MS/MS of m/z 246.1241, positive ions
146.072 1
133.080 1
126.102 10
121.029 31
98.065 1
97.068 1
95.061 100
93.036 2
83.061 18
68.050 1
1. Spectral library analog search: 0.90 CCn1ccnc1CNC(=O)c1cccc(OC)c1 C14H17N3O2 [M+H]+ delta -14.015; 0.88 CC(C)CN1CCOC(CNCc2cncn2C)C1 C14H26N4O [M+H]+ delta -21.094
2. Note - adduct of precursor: [M+H]+
3. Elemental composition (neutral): C13H15N3O2
4. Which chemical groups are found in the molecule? amide; phenol; benzene ring; pyrazole
5. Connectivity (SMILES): CN(Cc1cnn(C)c1)C(=O)c1ccccc1O
6. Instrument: Bruker timsTOF Pro 2
7. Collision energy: 40 eV
8. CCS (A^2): 160.3
